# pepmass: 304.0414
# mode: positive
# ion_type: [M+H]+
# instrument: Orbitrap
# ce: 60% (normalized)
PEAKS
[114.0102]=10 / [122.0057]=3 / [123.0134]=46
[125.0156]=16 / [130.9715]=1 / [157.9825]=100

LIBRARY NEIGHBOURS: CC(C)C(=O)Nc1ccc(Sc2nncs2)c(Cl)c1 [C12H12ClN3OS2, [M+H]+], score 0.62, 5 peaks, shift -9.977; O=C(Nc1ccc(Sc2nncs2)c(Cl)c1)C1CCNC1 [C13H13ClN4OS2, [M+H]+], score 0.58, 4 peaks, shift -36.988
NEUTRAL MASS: 303.0345
CANDIDATE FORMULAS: C13H10ClN5S (-1.4 ppm), C7H11F2N3O6S (+1.5 ppm), C7H9ClF3N5O3 (-1.6 ppm), C8H7F2N7O2S (-2.9 ppm), C12H8F3NO5 (-4.4 ppm); 32 CHNOPSFCl formulas within 5 ppm
FORMULA: C13H10ClN5S
DIAGNOSTIC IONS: 125.0156 = chlorobenzyl
SMILES: Nc1ccc(Sc2nnnn2-c2ccccc2)c(Cl)c1
